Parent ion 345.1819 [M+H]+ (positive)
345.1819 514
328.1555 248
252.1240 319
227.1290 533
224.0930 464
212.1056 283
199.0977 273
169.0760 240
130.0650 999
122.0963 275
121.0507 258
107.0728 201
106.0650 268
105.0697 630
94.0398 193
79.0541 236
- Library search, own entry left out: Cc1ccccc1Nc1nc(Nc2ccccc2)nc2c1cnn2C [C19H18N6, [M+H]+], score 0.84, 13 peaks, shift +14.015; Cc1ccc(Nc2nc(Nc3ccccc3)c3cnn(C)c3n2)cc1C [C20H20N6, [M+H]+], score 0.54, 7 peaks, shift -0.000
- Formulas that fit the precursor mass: C20H20N6 (-0.9 ppm), C22H23F3 (-1.6 ppm), C9H22F2N8O4 (+4.1 ppm); 27 CHNOPSFCl formulas within 5 ppm
- Composition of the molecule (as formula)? C20H20N6
- Fragment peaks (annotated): 252.1240 C14H14N5+, 224.0930 C12H10N5+, 122.0963 C8H12N+, 106.0650 C7H8N+, 105.0697 C8H9+
- Deduced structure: Cc1ccc(Nc2nc(Nc3ccccc3)nc3c2cnn3C)c(C)c1
- Identified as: N4-(2,4-dimethylphenyl)-1-methyl-N6-phenyl-1H-pyrazolo[3,4-d]pyrimidine-4,6-diamine
- Instrument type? Orbitrap ID-X
- Energy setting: NCE 60
